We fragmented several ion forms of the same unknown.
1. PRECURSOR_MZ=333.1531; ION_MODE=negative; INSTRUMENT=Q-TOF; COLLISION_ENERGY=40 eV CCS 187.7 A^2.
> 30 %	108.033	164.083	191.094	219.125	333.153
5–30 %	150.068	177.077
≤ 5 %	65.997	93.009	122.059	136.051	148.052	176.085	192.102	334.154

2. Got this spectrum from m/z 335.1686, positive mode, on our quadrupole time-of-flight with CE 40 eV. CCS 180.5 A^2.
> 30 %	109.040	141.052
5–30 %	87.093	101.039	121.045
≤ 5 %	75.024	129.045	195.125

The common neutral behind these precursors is 334.1604 from 333.1531 as [M-H]-; 334.1613 from 335.1686 as [M+H]+.
Empirical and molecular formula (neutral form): C17H20F2N4O
Major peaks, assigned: from the [M-H]- precursor, 219.125 C11H15N4O-; 191.094 C9H11N4O-; 164.083 C8H10N3O-; 150.068 C7H8N3O-; 108.033 C5H4N2O-
Translate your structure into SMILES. Cc1[nH]ncc1C(=O)N1CCN(C(C)c2ccc(F)cc2F)CC1
